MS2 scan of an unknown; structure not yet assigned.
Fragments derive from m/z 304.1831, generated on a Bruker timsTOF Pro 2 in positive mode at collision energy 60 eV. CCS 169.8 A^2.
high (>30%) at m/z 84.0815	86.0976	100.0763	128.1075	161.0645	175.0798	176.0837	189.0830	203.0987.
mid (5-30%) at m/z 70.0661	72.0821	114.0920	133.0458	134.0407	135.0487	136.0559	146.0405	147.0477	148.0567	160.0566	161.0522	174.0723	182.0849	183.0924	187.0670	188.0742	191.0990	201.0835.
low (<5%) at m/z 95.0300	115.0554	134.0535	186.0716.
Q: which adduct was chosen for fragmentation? [M+H]+
Enter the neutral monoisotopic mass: 303.1747
Parent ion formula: C17H23FN3O+
What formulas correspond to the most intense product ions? 189.0830 C11H10FN2+, 161.0645 C10H8FN+, 128.1075 C7H14NO+, 100.0763 C5H10NO+, 86.0976 C5H12N+
Formula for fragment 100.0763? C5H10NO+
Which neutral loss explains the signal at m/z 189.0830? C6H13NO
State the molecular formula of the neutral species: C17H22FN3O
RDB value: 8
Key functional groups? tertiary amine; aniline nitrogen; benzene ring; pyridine; aryl fluoride
Annotation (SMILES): Cc1cc(NCCN2CCCOCC2)c2cc(F)ccc2n1
Molecule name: 6-fluoro-2-methyl-N-[2-(1,4-oxazepan-4-yl)ethyl]quinolin-4-amine
